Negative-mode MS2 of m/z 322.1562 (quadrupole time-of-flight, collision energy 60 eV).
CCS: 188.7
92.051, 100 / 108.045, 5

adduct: [M-H]-
candidate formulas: C19H21N3O2 (+0.3 ppm), C11H23ClFN7O (-0.6 ppm), C14H21F4N3O (+4.3 ppm); 28 CHNOPSFCl formulas within 10 ppm
formula: C19H21N3O2
fragments: 108.045 C6H6NO-; 92.051 C6H6N-
rdbe: 11
groups: amide, benzene ring, pyridine, piperidine
name: 1-(6-methylpyridine-2-carbonyl)-N-phenylpiperidine-4-carboxamide
smiles: Cc1cccc(C(=O)N2CCC(C(=O)Nc3ccccc3)CC2)n1
